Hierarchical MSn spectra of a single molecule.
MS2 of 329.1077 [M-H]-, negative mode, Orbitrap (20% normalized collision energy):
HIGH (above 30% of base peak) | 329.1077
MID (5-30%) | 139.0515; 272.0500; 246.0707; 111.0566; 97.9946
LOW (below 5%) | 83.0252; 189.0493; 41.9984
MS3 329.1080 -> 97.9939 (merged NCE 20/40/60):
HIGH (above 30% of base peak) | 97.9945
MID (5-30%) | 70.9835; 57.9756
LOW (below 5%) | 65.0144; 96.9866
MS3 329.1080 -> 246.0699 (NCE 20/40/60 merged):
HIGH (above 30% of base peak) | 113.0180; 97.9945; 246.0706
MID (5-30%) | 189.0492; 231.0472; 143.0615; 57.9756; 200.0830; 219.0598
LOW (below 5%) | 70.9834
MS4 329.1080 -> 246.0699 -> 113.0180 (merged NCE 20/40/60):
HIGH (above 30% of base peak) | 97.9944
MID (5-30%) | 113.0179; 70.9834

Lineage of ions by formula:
C16H17N4O2S- -(C13H15N2O2)-> C3H2N2S-
C16H17N4O2S- -(C4H5NO)-> C12H12N3OS- -(C8H7NO)-> C4H5N2S-
1. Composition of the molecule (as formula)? C16H18N4O2S
2. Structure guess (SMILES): C=CCNC(=O)CNC(=O)c1cccc(-n2ccnc2SC)c1
